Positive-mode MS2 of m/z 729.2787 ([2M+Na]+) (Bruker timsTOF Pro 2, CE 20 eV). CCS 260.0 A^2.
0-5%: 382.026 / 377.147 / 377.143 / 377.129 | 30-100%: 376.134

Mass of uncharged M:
353.1439
Candidate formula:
C18H21F2NO4
